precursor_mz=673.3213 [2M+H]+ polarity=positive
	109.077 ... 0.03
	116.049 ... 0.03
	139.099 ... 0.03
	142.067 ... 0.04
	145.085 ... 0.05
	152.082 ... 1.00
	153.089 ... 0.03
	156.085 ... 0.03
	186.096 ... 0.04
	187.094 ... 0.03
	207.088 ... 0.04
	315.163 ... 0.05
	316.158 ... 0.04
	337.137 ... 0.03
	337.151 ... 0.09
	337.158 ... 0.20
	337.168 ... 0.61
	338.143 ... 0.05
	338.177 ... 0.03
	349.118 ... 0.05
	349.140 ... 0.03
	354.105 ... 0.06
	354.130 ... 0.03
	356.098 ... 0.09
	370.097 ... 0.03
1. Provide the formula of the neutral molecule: C19H20N4O2
2. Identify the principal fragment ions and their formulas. 142.067 C10H8N+
3. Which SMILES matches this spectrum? N#Cc1cccc(C2(NC(=O)c3cnn(C4CC4)c3)CCOCC2)c1
4. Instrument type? Bruker timsTOF Pro 2
5. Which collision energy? 20/40/60 eV combined
